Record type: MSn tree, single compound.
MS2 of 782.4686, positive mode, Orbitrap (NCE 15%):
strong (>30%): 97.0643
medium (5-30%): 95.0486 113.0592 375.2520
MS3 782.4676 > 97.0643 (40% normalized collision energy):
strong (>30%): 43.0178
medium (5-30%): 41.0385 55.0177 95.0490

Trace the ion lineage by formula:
C41H68NO13+ -(C35H59NO12)-> C6H9O+
Determine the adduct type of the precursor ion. [M+NH4]+. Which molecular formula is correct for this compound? C41H64O13. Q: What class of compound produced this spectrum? Steroid lactones. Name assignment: digitoxin. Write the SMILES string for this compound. CC1OC(OC2C(O)CC(OC3C(O)CC(OC4CCC5(C)C(CCC6C5CCC5(C)C(C7=CC(=O)OC7)CCC65O)C4)OC3C)OC2C)CC(O)C1O.
